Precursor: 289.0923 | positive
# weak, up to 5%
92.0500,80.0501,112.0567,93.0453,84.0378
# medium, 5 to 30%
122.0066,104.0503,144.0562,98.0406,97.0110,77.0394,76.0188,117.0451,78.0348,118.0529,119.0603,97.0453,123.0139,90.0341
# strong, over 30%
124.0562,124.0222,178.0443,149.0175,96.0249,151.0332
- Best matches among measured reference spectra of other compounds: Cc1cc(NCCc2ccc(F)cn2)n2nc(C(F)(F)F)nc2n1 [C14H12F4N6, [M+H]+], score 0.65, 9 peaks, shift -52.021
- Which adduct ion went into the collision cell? [M+H]+
- Which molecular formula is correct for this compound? C14H13FN4S
- Structure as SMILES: Cc1cc2c(NCCc3ncccc3F)ncnc2s1
- Common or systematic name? N-[2-(3-fluoropyridin-2-yl)ethyl]-6-methylthieno[2,3-d]pyrimidin-4-amine
- Which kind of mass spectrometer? Bruker timsTOF Pro 2
- Collision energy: 60 eV
- Collision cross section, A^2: 163.4
